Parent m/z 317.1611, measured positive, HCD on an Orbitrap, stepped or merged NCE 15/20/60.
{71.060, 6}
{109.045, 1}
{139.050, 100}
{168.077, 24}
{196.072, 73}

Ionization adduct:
[M+H]+
Which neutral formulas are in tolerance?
C16H20N4O3 (+0.9 ppm), C10H21N8O2P (+4.2 ppm), C15H25ClN2O3 (-4.9 ppm); 18 CHNOPSFCl formulas within 5 ppm
MolecularFormula:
C16H20N4O3
Identify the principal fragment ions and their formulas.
196.072 C8H10N3O3+, 168.077 C7H10N3O2+, 139.050 C6H7N2O2+, 71.060 C3H7N2+
Unsaturation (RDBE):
9
Suggested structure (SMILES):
COc1nn(C)cc1C(=O)NCC(=O)Nc1cccc(C)c1C
